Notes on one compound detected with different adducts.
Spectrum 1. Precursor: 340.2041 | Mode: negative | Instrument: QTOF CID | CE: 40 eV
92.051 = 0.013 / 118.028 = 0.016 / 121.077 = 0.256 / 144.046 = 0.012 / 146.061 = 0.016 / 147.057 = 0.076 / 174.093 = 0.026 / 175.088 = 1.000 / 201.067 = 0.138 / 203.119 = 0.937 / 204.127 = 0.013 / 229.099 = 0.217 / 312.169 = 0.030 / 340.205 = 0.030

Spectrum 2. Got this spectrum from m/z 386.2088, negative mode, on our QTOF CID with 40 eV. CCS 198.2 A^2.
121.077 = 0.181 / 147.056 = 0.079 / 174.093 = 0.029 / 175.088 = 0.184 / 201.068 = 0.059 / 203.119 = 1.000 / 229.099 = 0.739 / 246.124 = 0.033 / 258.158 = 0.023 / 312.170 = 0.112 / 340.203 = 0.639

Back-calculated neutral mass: 341.2114 from 340.2041 as [M-H]-; 341.2106 from 386.2088 as [M+HCOO]-.
formula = C20H27N3O2
fragments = from the [M-H]- precursor, 229.099 C13H13N2O2-, 203.119 C12H15N2O-, 201.067 C11H9N2O2-, 175.088 C10H11N2O-, 121.077 C7H9N2-
smiles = O=C(NCc1cccc(NC(=O)C2CCC2)c1)NCC1CC=CCC1
